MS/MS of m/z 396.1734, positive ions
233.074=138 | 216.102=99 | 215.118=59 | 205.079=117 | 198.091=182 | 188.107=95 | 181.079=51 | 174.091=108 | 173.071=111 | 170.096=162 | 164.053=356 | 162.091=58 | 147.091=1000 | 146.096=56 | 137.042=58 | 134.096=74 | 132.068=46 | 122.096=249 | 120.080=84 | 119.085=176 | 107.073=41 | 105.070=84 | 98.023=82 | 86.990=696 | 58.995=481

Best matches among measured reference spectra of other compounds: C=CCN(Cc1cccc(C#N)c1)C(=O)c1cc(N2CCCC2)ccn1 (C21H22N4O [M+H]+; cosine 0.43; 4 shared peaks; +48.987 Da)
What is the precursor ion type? [M+H]+
Neutral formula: C22H25N3O2S
Key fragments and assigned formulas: 198.091 C13H12NO+, 170.096 C12H12N+, 164.053 C9H10NS+, 147.091 C9H11N2+, 122.096 C8H12N+, 119.085 C9H11+, 86.990 C3H3OS+, 58.995 C2H3S+
Deduced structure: Cc1cc(C)c(NC(=O)CC2SC(Nc3ccc(C)c(C)c3)=NC2=O)c(C)c1
Instrument: Orbitrap ID-X
Energy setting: NCE 60
